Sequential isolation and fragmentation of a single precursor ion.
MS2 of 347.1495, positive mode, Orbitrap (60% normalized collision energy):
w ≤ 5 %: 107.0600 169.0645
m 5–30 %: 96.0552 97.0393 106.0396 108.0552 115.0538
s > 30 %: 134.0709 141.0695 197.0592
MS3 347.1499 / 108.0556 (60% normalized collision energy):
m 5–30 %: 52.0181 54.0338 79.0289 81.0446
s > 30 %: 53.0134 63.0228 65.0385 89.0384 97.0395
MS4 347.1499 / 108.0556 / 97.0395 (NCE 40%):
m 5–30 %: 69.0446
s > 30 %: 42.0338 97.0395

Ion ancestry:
C20H19N4O2+, minus C15H13NO2 gives C5H6N3+
ADDUCT	[M+H]+
FORMULA	C20H18N4O2
SMILES	C1C(Nc2ncccn2)CN1C(=O)c1ccc(Oc2ccccc2)cc1
